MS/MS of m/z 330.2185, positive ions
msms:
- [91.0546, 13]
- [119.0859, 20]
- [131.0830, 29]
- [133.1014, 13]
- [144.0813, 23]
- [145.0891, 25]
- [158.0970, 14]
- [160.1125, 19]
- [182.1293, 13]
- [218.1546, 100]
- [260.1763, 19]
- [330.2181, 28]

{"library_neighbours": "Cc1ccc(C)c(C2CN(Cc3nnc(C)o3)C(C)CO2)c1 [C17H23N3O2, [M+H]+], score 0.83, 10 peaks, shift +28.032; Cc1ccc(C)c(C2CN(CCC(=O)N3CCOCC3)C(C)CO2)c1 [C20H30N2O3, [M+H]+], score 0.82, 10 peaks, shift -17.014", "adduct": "[M+H]+", "candidate_formulas": "C12H27N9S (+0.6 ppm), C19H27N3O2 (+2.7 ppm), C12H24FN9O (+7.4 ppm); 19 CHNOPSFCl formulas within 10 ppm", "formula": "C19H27N3O2", "fragments": "260.1763 C15H22N3O+; 218.1546 C14H20NO+; 160.1125 C11H14N+; 158.0970 C11H12N+; 145.0891 C10H11N+; 144.0813 C10H10N+; 119.0859 C9H11+; 91.0546 C7H7+", "diagnostic_ions": "91.0546 = benzyl/tropylium", "smiles": "CCCc1nc(CN2CC(c3cc(C)ccc3C)OCC2C)no1", "instrument": "Bruker timsTOF Pro 2", "collision_energy": "stepped 20/40/60 eV"}
